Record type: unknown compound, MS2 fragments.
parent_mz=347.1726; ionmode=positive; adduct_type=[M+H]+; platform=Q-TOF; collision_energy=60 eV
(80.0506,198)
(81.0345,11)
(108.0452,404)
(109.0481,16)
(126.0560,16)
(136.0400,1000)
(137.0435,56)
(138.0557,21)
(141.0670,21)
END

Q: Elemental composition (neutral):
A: C17H22N4O4
Q: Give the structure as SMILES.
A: CCCOc1nc(C)ccc1C(=O)N1CCCC2(C1)NC(=O)NC2=O
